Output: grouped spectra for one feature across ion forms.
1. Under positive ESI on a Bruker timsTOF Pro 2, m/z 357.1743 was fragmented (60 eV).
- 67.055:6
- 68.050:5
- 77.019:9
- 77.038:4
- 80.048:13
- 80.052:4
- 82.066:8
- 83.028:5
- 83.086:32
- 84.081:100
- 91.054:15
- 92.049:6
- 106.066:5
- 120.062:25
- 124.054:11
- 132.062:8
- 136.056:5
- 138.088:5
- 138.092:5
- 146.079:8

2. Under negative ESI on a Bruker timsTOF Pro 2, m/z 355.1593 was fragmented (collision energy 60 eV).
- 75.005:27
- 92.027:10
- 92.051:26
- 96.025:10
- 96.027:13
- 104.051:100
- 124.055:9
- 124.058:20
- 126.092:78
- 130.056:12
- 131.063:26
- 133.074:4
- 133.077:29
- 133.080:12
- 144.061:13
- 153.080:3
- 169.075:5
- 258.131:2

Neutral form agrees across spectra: 356.1670 from 357.1743 as [M+H]+; 356.1666 from 355.1593 as [M-H]-.
{"formula": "C16H22F2N4O3", "fragments": "from the [M-H]- precursor, 126.092 C7H12NO-, 104.051 C7H6N-", "smiles": "CC1(C)CC(C(=O)N2CCC(n3nnc(C(=O)O)c3C(F)F)CC2)C1"}
